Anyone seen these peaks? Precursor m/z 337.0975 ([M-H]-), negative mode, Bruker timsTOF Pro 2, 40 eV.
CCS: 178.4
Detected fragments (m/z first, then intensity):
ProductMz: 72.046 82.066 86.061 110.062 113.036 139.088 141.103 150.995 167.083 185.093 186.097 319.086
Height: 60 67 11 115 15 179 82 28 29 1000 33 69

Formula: C16H19ClN2O4
Smiles: CNC(=O)C1CCC(C(=O)O)N(C(=O)Cc2cccc(Cl)c2)C1
